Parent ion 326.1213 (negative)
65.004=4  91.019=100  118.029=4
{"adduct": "[M-H]-", "formula": "C16H19F2NO4", "precursor_ion": "C16H18F2NO4-", "name": "1-[(2,2-difluoro-1,3-dioxaindan-4-yl)methyl]-2,6-dimethylpiperidine-3-carboxylic acid", "smiles": "CC1CCC(C(=O)O)C(C)N1Cc1cccc2c1OC(F)(F)O2", "instrument": "Bruker timsTOF Pro 2", "collision_energy": "60 eV", "ccs": "176.3"}
